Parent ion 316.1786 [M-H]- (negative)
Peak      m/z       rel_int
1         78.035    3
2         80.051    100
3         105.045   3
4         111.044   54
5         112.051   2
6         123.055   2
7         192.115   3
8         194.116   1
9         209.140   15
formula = C16H23N5O2
fragments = 209.140 C10H17N4O-, 80.051 C5H6N-, 78.035 C5H4N-
smiles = Cc1cc[nH]c1C(=O)NC1CCCCC1Cc1n[nH]c(=O)n1C
instrument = Bruker timsTOF Pro 2
collision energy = 60 eV
ccs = 179.9
